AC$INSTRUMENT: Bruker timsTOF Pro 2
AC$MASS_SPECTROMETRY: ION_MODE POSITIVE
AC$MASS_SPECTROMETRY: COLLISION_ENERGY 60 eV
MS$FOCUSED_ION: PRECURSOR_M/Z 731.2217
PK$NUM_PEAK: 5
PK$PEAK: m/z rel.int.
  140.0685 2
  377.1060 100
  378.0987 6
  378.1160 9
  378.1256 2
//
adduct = [2M+Na]+
formula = C18H18N4O2S
smiles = C1(c2nc(-c3ccccn3)no2)CCN(C(=O)Cc2ccsc2)CC1
